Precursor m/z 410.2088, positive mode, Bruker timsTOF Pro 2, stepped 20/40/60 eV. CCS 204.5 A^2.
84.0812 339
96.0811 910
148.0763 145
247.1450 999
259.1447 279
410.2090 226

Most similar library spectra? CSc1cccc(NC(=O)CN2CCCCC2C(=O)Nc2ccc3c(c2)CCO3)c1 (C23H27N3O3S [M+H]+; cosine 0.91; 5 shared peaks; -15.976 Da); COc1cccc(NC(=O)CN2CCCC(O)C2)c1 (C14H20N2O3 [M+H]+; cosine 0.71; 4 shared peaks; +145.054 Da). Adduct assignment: [M+H]+. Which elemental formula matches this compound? C23H27N3O4. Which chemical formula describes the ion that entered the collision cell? C23H28N3O4+. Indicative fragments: 84.0812 = tetrahydropyridinium (piperidine type). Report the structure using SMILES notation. N(C(=O)C1CCCCN1CC(=O)Nc1ccccc1OC)c1ccc2c(c1)CCO2.
